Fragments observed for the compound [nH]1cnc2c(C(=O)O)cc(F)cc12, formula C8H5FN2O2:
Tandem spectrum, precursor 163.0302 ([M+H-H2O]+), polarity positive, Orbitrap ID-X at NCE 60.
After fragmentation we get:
major: m/z 108.024, 81.013
moderate: m/z 135.035, 57.013
